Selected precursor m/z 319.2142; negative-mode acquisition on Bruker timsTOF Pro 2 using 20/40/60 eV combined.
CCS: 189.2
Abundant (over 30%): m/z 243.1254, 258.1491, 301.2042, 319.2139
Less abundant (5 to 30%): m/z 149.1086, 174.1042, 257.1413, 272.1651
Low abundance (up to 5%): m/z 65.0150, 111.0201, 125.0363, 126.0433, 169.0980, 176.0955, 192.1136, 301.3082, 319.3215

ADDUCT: [M-H]-
FORMULA: C17H28N4O2
PRECURSOR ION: C17H27N4O2-
FRAGMENTS: 301.2042 C17H25N4O-, 257.1413 C14H17N4O-, 243.1254 C13H15N4O-, 174.1042 C10H12N3-, 169.0980 C8H13N2O2-, 149.1086 C9H13N2-, 126.0433 C5H6N2O2-
NEUTRAL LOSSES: H2O (water) to 301.2042
SMILES: CCC(NC(=O)c1cc(C2CCCCC2)n[nH]1)(C(N)=O)C(C)C
